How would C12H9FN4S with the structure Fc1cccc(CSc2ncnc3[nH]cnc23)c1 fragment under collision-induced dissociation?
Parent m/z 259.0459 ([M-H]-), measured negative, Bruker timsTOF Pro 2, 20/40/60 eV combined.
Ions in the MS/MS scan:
moz = 81.976; intensity = 0.04 / moz = 90.010; intensity = 0.03 / moz = 91.018; intensity = 0.02 / moz = 117.021; intensity = 0.17 / moz = 122.990; intensity = 0.08 / moz = 150.000; intensity = 1.00 / moz = 226.067; intensity = 0.03 / moz = 259.046; intensity = 0.36
CCS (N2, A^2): 155.6
